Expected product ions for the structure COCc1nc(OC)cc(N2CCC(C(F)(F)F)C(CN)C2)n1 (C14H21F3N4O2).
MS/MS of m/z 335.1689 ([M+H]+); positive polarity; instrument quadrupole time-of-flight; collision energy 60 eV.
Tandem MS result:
30-100%: 93.045; 123.056; 135.043; 164.072; 246.086; 273.109
5-30%: 82.029; 94.065; 97.045; 107.048; 121.040; 124.060; 138.067; 150.066; 152.068; 165.083; 182.093; 189.027; 190.098; 274.115
CCS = 170.4
